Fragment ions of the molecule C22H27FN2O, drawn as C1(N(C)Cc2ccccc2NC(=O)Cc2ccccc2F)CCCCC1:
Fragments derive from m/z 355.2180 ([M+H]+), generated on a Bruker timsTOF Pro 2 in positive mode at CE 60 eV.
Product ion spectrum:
77.0388:6 79.0544:6 83.0293:4 106.0659:100 109.0456:68 214.1033:3 224.0872:5
Ion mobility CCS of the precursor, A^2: 182.8
